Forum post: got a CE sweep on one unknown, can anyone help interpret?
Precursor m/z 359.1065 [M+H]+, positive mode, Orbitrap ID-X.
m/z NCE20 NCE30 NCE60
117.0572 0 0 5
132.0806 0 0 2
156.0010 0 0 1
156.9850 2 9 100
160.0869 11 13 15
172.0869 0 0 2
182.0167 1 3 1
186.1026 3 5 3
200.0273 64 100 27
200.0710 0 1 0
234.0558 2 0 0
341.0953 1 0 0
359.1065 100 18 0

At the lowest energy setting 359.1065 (C18H17ClFN4O+) is the base peak; at the highest, 156.9850 (C7H3ClFO+) is.
Write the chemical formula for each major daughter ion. 200.0273 C9H8ClFNO+, 160.0869 C9H10N3+, 156.9850 C7H3ClFO+
Which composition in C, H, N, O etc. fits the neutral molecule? C18H16ClFN4O
Proposed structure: Cc1cc(-c2cccnc2)nn1CCNC(=O)c1c(F)cccc1Cl
